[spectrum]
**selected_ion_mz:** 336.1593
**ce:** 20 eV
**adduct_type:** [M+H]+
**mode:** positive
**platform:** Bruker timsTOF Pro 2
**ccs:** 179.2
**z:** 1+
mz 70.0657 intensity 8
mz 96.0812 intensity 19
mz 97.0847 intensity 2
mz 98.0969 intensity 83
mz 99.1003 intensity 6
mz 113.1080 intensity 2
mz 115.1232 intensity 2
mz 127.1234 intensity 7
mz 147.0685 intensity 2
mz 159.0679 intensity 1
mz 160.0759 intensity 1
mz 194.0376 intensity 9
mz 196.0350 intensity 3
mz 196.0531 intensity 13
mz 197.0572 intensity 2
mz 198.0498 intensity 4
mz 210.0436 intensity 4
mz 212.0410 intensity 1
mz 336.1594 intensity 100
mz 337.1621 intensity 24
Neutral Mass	335.1513
Precursor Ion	C16H23ClN5O+
Fragments	210.0436 C9H9ClN3O+, 127.1234 C7H15N2+, 98.0969 C6H12N+, 96.0812 C6H10N+, 70.0657 C4H8N+
Formula	C16H22ClN5O
Rdbe	8
Smiles	COc1ccc(Cl)c(-n2cc(CNC3CCN(C)CC3)nn2)c1
Name	N-{[1-(2-chloro-5-methoxyphenyl)-1H-1,2,3-triazol-4-yl]methyl}-1-methylpiperidin-4-amine
